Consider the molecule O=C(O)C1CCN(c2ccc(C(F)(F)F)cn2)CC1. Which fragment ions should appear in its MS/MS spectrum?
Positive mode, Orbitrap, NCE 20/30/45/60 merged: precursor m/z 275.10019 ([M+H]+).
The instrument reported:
{"peakList": [[275.10015, 100, "C12H14F3N2O2+"], [257.08943, 32, "C12H12F3N2O+"], [229.09470, 37, "C11H12F3N2+"], [227.07912, 4, "C11H10F3N2+"], [201.06336, 17, "C9H8F3N2+"], [175.04777, 59, "C7H6F3N2+"], [164.03175, 12], [163.04780, 2, "C6H6F3N2+"], [148.03680, 2, "C6H5F3N+"], [67.05408, 5, "C5H7+"], [55.05416, 7, "C4H7+"]]}
